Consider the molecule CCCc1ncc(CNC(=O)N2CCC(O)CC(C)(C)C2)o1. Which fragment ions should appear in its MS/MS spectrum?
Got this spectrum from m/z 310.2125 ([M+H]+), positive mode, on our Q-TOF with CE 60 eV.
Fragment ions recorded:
167.083 = 1000 <C8H11N2O2+> / 67.054 = 562 <C5H7+> / 109.041 = 537 <C5H5N2O+> / 79.055 = 533 <C6H7+> / 97.041 = 510 <C4H5N2O+> / 124.113 = 509 <C8H14N+> / 81.070 = 479 <C6H9+> / 96.081 = 439 <C6H10N+>
Ion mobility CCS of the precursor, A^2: 181.1
